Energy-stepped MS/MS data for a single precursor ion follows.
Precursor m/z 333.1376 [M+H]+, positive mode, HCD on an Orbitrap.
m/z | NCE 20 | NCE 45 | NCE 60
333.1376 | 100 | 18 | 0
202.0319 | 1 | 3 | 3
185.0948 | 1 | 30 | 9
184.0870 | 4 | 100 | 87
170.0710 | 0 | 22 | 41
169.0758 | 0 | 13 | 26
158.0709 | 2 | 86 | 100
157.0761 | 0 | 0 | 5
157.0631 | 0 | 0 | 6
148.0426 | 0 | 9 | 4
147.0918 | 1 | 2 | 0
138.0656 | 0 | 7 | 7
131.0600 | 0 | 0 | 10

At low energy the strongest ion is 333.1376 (C16H21N4O2S+), but at high energy 158.0709 (C9H8N3+) outgrows it.
Formula: C16H20N4O2S
Smiles: CN(CC1CN(c2ncnc3ccccc23)C1)S(=O)(=O)C1CC1
Name: N-methyl-N-{[1-(quinazolin-4-yl)azetidin-3-yl]methyl}cyclopropanesulfonamide
